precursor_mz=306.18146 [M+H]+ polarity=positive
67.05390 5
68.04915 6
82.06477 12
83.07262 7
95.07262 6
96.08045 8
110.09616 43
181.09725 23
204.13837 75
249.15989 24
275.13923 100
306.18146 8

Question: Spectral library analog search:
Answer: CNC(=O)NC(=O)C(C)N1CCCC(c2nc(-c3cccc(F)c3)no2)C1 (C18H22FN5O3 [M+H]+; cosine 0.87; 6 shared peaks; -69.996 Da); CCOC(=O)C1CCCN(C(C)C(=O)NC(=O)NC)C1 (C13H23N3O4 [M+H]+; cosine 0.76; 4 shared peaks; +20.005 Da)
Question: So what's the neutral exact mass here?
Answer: 305.1739
Question: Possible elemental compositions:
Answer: C16H23N3O3 (+0.8 ppm), C9H23N9OS (-1.5 ppm), C13H24FN3O4 (-3.0 ppm); 7 CHNOPSFCl formulas within 5 ppm
Question: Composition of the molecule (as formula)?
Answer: C16H23N3O3
Question: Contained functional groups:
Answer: amide, imide, tertiary amine, urea, benzene ring, piperidine
Question: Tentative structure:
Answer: CNC(=O)NC(=O)CN1CCC(COc2ccccc2)CC1
Question: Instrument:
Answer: Orbitrap ID-X
Question: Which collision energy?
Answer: NCE 20/30/60 merged
